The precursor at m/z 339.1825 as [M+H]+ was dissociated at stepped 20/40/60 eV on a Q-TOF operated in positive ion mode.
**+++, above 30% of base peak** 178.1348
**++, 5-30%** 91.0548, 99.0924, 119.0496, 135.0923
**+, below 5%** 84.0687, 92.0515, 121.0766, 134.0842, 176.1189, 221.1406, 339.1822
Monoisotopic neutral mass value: 338.1743. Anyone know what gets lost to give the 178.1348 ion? C9H7NO2. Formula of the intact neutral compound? C19H22N4O2. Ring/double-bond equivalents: 11. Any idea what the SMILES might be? O=C(NC1COc2ccccc21)N1CCN(Cc2ccccn2)CC1. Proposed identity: N-(2,3-dihydro-1-benzofuran-3-yl)-4-[(pyridin-2-yl)methyl]piperazine-1-carboxamide.
